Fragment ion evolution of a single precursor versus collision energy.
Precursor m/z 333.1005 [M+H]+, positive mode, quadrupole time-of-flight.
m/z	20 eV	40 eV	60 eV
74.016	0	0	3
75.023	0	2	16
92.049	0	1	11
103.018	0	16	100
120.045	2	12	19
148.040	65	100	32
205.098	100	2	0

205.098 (C11H13N2O2+) rules the low-energy spectrum, and 103.018 (C7H3O+) rules the high-energy one.
Identify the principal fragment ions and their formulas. 205.098 C11H13N2O2+, 148.040 C8H6NO2+, 120.045 C7H6NO+, 103.018 C7H3O+, 92.049 C6H6N+, 75.023 C6H3+
Which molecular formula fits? C17H17ClN2O3
Please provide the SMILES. C(C)(CNC(=O)c1ccc(C(N)=O)cc1)Oc1ccccc1Cl
